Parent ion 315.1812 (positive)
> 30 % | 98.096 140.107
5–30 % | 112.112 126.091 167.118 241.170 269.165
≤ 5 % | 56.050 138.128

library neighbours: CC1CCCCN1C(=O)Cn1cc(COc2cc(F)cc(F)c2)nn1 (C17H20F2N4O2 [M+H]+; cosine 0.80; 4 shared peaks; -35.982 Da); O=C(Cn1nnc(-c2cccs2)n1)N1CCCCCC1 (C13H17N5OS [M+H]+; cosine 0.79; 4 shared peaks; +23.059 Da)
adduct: [M+H]+
formula: C17H22N4O2
fragments: 140.107 C8H14NO+, 126.091 C7H12NO+, 112.112 C7H14N+, 98.096 C6H12N+
smiles: CC1CCN(C(=O)Cn2cc(C(O)c3ccccc3)nn2)CC1
instrument: Orbitrap ID-X
collision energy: NCE 20%
